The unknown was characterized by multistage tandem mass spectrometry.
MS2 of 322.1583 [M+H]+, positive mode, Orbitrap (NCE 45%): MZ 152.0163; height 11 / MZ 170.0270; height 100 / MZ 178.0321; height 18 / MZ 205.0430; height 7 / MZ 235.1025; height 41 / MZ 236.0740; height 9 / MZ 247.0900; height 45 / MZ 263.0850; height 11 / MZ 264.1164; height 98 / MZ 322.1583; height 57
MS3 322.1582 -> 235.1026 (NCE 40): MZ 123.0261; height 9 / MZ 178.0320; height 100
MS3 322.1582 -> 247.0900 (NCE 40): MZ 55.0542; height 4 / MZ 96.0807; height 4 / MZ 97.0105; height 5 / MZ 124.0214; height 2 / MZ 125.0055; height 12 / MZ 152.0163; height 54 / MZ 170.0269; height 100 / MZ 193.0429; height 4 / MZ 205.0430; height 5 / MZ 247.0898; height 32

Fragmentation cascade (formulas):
C16H24N3O2S+ -(C3H9NO)-> C13H15N2OS+
Q: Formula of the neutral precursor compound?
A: C16H23N3O2S
Q: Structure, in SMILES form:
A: CCCCCc1nc2sc3c(c2c(=O)n1N)CC(C)(C)OC3
